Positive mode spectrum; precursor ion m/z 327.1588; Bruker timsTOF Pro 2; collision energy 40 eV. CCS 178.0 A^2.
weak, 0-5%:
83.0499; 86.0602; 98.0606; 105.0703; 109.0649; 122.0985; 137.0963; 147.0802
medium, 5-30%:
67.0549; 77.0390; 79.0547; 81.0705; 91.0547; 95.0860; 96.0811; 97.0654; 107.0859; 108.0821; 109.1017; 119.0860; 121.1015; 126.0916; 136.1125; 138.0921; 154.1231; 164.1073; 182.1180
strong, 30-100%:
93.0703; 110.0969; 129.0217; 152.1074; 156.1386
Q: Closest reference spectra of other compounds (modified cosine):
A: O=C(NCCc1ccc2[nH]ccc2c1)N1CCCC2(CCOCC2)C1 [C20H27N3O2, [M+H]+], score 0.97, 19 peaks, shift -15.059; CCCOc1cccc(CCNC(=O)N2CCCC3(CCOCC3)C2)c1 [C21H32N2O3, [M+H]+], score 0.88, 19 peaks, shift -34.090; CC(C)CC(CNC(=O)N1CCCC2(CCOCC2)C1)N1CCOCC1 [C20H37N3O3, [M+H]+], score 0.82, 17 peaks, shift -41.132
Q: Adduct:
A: [M+H]+
Q: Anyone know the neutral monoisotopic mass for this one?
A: 326.1510
Q: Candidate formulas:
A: C15H23ClN4O2 (+1.7 ppm), C13H28ClN2O3P (-3.3 ppm), C10H23FN6O3S (-6.5 ppm); 44 CHNOPSFCl formulas within 10 ppm
Q: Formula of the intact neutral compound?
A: C15H23ClN4O2
Q: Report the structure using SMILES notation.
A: Cn1cc(Cl)c(CNC(=O)N2CCCC3(CCOCC3)C2)n1
